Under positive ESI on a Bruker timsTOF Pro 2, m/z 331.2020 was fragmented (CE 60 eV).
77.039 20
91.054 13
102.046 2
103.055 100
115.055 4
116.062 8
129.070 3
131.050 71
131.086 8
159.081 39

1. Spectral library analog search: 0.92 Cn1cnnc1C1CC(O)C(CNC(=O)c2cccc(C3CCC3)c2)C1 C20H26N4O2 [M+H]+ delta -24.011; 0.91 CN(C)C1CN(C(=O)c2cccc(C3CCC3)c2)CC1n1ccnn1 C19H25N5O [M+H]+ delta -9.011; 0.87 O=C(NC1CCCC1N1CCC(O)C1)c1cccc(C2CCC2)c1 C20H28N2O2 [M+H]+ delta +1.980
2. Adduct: [M+H]+
3. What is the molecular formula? C19H26N2O3
4. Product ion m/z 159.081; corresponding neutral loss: C8H16N2O2
5. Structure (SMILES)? O(C)CC1(C(=O)NC)CCCN1C(=O)c1cccc(C2CCC2)c1
